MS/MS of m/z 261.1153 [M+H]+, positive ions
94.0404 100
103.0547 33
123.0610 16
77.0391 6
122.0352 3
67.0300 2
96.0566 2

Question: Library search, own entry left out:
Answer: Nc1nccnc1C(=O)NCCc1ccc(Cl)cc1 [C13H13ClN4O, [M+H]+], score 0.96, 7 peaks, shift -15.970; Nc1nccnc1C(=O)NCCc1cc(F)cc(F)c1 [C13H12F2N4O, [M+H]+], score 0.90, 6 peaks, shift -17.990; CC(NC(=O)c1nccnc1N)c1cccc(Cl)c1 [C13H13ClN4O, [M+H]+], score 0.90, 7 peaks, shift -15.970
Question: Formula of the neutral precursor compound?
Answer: C13H13FN4O
Question: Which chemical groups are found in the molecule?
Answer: amide; benzene ring; aryl fluoride
Question: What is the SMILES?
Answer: Nc1nccnc1C(=O)NCCc1cccc(F)c1
Question: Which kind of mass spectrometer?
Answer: Bruker timsTOF Pro 2
Question: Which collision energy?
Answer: 40 eV
